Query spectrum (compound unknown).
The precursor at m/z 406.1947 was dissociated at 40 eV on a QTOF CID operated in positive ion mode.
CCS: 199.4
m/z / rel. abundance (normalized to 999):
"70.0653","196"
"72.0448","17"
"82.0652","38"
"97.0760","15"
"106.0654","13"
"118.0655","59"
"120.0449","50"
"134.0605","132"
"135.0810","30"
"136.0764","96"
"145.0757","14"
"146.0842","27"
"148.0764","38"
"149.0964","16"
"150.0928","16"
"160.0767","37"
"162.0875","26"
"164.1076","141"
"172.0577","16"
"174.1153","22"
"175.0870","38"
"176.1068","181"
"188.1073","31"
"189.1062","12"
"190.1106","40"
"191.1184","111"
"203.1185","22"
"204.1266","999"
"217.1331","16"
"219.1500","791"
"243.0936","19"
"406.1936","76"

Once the [M+H]+ adduct is accounted for, M = 406.1947 - 1.0073 = 405.1874 Da.
formula_candidates=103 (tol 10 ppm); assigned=C21H25F2N3O3; error=+2.5 ppm; rdbe=10
Sub-formulas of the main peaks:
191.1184 C11H15N2O+, loss of C10H11F2NO2
176.1068 C11H14NO+, loss of C10H12F2N2O2
134.0605 C8H8NO+, loss of C13H18F2N2O2
118.0655 C8H8N+, loss of C13H18F2N2O3
70.0653 C4H8N+, loss of C17H18F2N2O3
So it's FC(F)Oc1ccc(NC(=O)CN2CCN(c3ccccc3OCC)CC2)cc1, which fits C21H25F2N3O3.
